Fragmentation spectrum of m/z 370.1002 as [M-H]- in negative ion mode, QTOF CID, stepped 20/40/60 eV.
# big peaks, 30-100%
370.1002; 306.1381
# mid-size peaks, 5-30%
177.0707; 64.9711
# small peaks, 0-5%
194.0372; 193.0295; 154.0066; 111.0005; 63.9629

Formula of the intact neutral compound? C16H22ClN3O3S
Elucidated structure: CN1CCC(NS(=O)(=O)C2CN(C(=O)c3cccc(Cl)c3)C2)CC1
